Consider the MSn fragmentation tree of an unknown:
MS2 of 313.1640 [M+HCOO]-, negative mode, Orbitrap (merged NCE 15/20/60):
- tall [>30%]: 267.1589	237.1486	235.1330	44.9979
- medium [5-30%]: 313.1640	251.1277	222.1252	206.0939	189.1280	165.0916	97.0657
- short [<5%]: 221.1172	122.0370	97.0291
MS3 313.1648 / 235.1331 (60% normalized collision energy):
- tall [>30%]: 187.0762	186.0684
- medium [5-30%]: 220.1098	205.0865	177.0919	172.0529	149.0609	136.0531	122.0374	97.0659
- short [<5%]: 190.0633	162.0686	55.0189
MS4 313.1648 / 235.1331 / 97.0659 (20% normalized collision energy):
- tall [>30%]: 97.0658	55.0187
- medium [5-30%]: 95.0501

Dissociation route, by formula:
C16H25O6-, minus C2H6O3 gives C14H19O3-, minus C8H10O2 gives C6H9O-
Assigned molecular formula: C15H24O4
So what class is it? Carbonyl compounds
Natural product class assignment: Terpenoids / Sesquiterpenoids
Putative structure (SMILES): CC1=CC(=O)C2C(C)(C)C(O)CCC2(C)C1(O)CO
What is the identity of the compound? Ustusol a
Which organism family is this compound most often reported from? Trichocomaceae
